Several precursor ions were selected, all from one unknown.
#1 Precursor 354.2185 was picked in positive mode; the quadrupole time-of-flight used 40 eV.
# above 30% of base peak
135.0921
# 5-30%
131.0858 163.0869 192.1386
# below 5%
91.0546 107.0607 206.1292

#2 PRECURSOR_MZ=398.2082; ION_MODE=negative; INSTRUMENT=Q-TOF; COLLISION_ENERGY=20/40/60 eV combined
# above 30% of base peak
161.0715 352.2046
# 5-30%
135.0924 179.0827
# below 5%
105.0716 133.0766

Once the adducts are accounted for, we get 353.2112 from 354.2185 as [M+H]+, 353.2100 from 398.2082 as [M+HCOO]-.
Question: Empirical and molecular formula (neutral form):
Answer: C21H27N3O2
Question: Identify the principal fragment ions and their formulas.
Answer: from the [M+H]+ precursor, 192.1386 C12H18NO+; 163.0869 C9H11N2O+; 135.0921 C8H11N2+; 131.0858 C10H11+; 107.0607 C6H7N2+
Question: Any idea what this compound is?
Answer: 1-[2-(2-phenylethyl)morpholin-4-yl]-2-(4,5,6,7-tetrahydro-1H-indazol-3-yl)ethan-1-one
Question: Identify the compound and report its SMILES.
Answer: O=C(Cc1n[nH]c2c1CCCC2)N1CCOC(CCc2ccccc2)C1
